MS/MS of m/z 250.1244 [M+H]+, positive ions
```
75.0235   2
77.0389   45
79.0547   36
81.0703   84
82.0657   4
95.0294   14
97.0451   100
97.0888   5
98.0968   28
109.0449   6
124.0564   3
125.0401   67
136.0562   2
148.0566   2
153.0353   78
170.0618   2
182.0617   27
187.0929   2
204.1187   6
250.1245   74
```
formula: C14H16FNO2
precursor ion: C14H17FNO2+
fragments: 182.0617 C9H9FNO2+; 153.0353 C8H6FO2+; 125.0401 C7H6FO+; 98.0968 C6H12N+; 97.0451 C6H6F+; 81.0703 C6H9+; 79.0547 C6H7+; 77.0389 C6H5+
groups: carboxylic acid; tertiary amine; benzene ring; pyrrolidine; aryl fluoride
smiles: CC12CC(CN1C(C(=O)O)c1ccc(F)cc1)C2
instrument: Bruker timsTOF Pro 2
collision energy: 20/40/60 eV combined
ccs: 152.2
